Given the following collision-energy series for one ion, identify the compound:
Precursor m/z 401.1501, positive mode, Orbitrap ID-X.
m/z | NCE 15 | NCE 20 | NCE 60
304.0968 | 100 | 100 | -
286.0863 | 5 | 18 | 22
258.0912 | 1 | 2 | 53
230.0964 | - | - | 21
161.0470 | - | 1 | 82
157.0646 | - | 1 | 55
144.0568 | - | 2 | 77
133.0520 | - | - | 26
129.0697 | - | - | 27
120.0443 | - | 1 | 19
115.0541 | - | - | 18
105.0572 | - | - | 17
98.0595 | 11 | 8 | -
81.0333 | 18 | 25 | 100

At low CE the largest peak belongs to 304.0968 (C19H14NO3+); by high CE, 81.0333 (C5H5O+) is largest.
How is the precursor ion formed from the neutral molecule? [M+H]+
Product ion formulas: 304.0968 C19H14NO3+; 286.0863 C19H12NO2+; 258.0912 C18H12NO+; 230.0964 C17H12N+; 161.0470 C9H7NO2+; 157.0646 C11H9O+; 144.0568 C10H8O+; 133.0520 C8H7NO+
From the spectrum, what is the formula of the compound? C24H20N2O4
Proposed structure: c1cccc(NC(=O)COc2ccc3ccccc3c2)c1C(=O)NCc1ccco1
So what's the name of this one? N-(2-furylmethyl)-2-{[(2-naphthyloxy)acetyl]amino}benzamide
